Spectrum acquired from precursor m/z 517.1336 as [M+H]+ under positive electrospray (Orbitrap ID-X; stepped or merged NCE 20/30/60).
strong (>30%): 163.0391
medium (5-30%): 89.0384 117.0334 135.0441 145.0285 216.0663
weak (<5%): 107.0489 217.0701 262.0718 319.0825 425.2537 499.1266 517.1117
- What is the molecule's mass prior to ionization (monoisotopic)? 516.1268
- Report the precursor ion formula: C25H25O12+
- Annotate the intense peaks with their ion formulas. 163.0391 C9H7O3+; 145.0285 C9H5O2+; 135.0441 C8H7O2+; 117.0334 C8H5O+; 89.0384 C7H5+
- m/z 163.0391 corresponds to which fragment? C9H7O3+
- Which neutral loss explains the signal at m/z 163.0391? C16H18O9
- Anything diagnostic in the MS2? 163.0391 = caffeoyl acylium
- Formula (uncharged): C25H24O12
- Unsaturation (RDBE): 14
- What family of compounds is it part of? Organic oxygen compounds > Organooxygen compounds > Alcohols and polyols
- Biosynthetic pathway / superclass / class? Shikimates and Phenylpropanoids; Phenylpropanoids (C6-C3); Cinnamic acids and derivatives
- List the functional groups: carboxylic acid, ester, phenol, alcohol, benzene ring
- Report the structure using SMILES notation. O=C(C=Cc1ccc(O)c(O)c1)OC1CC(OC(=O)C=Cc2ccc(O)c(O)c2)(C(=O)O)CC(O)C1O
- Assigned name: Cynarin
- Source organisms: Echinacea angustifolia, Cynara cardunculus and 8 more
